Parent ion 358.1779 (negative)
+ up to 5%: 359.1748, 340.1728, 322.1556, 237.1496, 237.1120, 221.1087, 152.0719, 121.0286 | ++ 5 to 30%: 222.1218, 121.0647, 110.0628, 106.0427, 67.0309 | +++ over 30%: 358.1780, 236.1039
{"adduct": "[M-H]-", "candidate_formulas": "C16H26FN3O5 (-1.3 ppm), C19H25N3O4 (+1.9 ppm), C16H29N3O4S (-7.5 ppm); 50 CHNOPSFCl formulas within 10 ppm", "formula": "C19H25N3O4", "fragments": "236.1039 C11H14N3O3-, 121.0647 C8H9O-, 110.0628 C6H8NO-, 67.0309 C3H3N2-", "rdbe": "9", "smiles": "COc1cccc(COCC(=O)NC2CC(Cn3cccn3)CC2O)c1", "instrument": "Bruker timsTOF Pro 2", "collision_energy": "20/40/60 eV combined", "ccs": "189.9"}
